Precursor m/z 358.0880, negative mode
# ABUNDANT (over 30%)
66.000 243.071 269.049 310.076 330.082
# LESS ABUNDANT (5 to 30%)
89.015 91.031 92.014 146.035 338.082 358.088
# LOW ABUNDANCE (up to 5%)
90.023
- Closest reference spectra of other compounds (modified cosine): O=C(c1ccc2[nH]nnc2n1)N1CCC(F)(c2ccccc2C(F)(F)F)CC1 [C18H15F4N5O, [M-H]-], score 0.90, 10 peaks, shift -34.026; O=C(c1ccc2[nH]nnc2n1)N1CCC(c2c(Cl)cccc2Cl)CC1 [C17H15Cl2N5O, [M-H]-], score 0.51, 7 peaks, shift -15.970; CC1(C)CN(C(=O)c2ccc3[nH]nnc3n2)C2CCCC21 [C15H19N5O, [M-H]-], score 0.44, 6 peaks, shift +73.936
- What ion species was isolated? [M-H]-
- What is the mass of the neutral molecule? 359.0949
- Possible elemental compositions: C17H15ClFN5O (+1.0 ppm), C22H14FNO3 (-1.4 ppm), C13H21F3NO3PS (+5.8 ppm), C18H10FN7O (+6.1 ppm), C14H15F2N3O6 (+6.6 ppm); 102 CHNOPSFCl formulas within 10 ppm
- Determine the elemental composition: C17H15ClFN5O
- Which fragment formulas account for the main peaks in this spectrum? 338.082 C17H13ClN5O-
- Contained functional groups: amide; benzene ring; pyridine; piperidine; aryl chloride
- Resolved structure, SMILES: O=C(c1ccc2[nH]nnc2n1)N1CCC(F)(c2cccc(Cl)c2)CC1
- Which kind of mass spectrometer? Bruker timsTOF Pro 2
- Collision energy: 40 eV
- Collision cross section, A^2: 188.0
